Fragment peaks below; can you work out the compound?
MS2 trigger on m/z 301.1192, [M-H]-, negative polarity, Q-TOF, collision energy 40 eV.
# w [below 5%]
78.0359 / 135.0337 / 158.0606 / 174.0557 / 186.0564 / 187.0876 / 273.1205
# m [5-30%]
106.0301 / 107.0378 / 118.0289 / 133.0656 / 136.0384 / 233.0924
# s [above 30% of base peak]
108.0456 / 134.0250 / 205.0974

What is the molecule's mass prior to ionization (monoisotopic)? 302.1267
Calculated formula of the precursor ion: C16H17N2O4-
Which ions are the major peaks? 205.0974 C11H13N2O2-, 134.0250 C7H4NO2-, 118.0289 C7H4NO-, 108.0456 C6H6NO-, 107.0378 C6H5NO-
Which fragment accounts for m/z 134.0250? C7H4NO2-
What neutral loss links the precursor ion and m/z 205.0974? C5H4O2
What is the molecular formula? C16H18N2O4
In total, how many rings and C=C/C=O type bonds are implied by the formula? 9
Predicted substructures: amide; benzene ring; pyrrolidine
Can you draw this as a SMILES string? O=C(Nc1ccc2c(c1)OCO2)C1CCCN1C(=O)C1CC1
